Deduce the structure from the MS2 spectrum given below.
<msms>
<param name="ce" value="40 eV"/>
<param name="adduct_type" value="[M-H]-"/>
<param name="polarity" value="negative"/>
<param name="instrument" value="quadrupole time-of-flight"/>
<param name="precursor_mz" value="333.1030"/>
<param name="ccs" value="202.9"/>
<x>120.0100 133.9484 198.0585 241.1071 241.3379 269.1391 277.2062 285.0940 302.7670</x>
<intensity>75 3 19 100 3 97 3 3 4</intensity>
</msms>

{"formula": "C15H18N4O3S", "smiles": "Cc1nn(-c2ccccc2)cc1NC(=O)CN1CCCS1(=O)=O"}
